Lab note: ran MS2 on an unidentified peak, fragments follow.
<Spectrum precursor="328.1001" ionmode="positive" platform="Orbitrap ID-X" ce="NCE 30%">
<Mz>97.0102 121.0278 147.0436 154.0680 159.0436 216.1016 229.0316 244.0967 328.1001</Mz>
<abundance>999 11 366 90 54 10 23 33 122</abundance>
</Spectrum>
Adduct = [M+H]+
Formula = C18H17NO3S
Smiles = c1ccc2oc(C(=O)N(CCC)Cc3ccsc3)cc(=O)c2c1
